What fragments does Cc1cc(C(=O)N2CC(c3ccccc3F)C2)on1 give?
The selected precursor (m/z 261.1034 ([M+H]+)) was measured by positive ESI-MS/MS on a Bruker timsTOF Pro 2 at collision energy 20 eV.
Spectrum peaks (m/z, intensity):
dominant: 261.1045 / 109.0455. intermediate: 139.0510 / 135.0614 / 110.0245 / 82.0295. minor: 152.0880 / 127.0509.
Collision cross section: 157.7
